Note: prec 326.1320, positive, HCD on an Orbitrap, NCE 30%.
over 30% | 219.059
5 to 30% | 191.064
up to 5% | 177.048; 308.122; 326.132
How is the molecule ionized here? [M+H]+. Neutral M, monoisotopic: 325.1249. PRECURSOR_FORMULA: C18H20N3OS+. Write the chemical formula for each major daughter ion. 308.122 C18H18N3S+; 219.059 C11H11N2OS+; 191.064 C10H11N2S+. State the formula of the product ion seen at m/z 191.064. C10H11N2S+. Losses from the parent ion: H2O (water) to 308.122. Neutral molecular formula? C18H19N3OS. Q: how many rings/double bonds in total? 11. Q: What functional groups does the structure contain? amide; thioether; benzene ring; imidazole. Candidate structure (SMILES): CCn1c(SCC(=O)Nc2ccc(C)cc2)nc2ccccc21.
